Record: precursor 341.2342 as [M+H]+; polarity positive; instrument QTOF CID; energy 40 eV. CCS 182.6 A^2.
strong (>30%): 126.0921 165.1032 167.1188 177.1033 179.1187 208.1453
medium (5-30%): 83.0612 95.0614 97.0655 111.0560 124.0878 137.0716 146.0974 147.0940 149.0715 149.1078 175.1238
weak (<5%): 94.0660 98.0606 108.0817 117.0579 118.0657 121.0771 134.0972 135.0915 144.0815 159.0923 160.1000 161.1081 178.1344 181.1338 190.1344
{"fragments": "208.1453 C11H18N3O+; 179.1187 C10H15N2O+; 167.1188 C9H15N2O+; 165.1032 C9H13N2O+; 126.0921 C7H12NO+", "formula": "C20H28N4O", "groups": "secondary amine, pyridine, imidazole", "smiles": "Cn1ccnc1C1OCCCC1CNCC1(c2ccccn2)CCC1"}
